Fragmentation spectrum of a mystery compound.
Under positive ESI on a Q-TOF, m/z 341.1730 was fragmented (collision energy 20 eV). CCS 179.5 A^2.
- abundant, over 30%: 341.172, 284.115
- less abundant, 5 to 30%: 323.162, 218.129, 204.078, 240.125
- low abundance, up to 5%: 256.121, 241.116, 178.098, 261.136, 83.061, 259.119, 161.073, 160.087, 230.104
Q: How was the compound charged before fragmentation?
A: [M+H]+
Q: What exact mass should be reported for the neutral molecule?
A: 340.1648
Q: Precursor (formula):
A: C17H21N6O2+
Q: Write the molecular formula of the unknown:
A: C17H20N6O2
Q: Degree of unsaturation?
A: 11
Q: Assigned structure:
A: Cn1ccnc1C1C(NC(=O)c2ccncn2)CCC(=O)N1C1CC1
